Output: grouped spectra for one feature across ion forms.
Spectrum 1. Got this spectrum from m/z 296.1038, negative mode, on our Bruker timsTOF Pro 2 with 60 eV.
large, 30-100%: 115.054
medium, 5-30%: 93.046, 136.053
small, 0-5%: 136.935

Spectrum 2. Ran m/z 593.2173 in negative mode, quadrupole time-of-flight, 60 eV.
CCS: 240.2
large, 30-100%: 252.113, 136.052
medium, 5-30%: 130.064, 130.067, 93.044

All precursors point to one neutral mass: 297.1111 from 296.1038 as [M-H]-, 297.1123 from 593.2173 as [2M-H]-.
Composition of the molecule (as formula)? C16H15N3O3. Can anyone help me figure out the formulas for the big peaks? from the [M-H]- precursor, 136.053 C6H6N3O-, 115.054 C9H7-, 93.046 C5H5N2-. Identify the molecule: 3-(5-methylpyrazine-2-amido)-2,3-dihydro-1H-indene-1-carboxylic acid. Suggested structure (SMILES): Cc1cnc(C(=O)NC2CC(C(=O)O)c3ccccc32)cn1.
